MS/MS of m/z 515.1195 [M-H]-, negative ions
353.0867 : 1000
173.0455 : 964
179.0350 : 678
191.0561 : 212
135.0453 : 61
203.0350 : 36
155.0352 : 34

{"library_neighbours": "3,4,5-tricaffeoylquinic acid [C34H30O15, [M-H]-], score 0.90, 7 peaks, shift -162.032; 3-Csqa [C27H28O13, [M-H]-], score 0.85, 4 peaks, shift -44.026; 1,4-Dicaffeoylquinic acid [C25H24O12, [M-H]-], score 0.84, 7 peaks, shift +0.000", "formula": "C25H24O12", "fragments": "353.0867 C16H17O9-, 191.0561 C7H11O6-, 179.0350 C9H7O4-, 173.0455 C7H9O5-, 135.0453 C8H7O2-", "diagnostic_ions": "191.0561 = quinate; 179.0350 = caffeate", "np_class": "Shikimates and Phenylpropanoids / Phenylpropanoids (C6-C3)", "smiles": "C1(O)CC(O)(C(=O)O)CC(OC(=O)C=Cc2ccc(O)c(O)c2)C1OC(=O)C=Cc1ccc(O)c(O)c1", "main_family": "Asteraceae", "instrument": "Orbitrap ID-X", "collision_energy": "NCE 30"}
